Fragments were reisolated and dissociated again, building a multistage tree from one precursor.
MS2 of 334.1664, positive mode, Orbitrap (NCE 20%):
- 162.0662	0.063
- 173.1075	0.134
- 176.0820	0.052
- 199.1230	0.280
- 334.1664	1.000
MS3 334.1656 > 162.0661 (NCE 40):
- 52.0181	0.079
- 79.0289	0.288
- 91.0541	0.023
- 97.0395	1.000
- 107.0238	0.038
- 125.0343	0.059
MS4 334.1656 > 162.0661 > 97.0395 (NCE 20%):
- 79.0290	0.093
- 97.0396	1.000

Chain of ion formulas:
C19H20N5O+ -(C11H12N2)-> C8H8N3O+
ADDUCT: [M+H]+
FORMULA: C19H19N5O
SMILES: Cc1ccc(-c2cc3n(n2)CCCN(C(=O)c2cnccn2)C3)cc1
NAME: 2-[2-(4-METHYLPHENYL)-4H,5H,6H,7H,8H-PYRAZOLO[1,5-A][1,4]DIAZEPINE-5-CARBONYL]PYRAZINE
